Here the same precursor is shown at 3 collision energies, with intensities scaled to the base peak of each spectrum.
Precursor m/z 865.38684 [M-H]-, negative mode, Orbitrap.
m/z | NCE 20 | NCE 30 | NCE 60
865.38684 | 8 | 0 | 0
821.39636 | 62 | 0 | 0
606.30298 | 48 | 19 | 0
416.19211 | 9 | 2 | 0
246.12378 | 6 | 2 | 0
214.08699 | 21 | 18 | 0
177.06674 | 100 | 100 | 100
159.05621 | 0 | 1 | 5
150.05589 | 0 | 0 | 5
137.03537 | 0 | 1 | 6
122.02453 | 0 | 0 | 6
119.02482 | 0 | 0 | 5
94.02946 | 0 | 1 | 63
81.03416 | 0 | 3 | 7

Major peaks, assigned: 821.39636 C44H53N8O8-; 94.02946 C5H4NO-
Which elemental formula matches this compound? C45H54N8O10
Can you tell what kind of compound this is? Depsipeptides
Structure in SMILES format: CCC1NC(=O)C(NC(=O)c2ncccc2O)C(C)OC(=O)C(c2ccccc2)NC(=O)C2CC(=O)CCN2C(=O)C(Cc2ccc(N(C)C)cc2)N(C)C(=O)C2CCCN2C1=O
Annotated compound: Pristinamycin IA
Has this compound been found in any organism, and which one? Streptomyces pristinaespiralis, Streptomyces virginiae
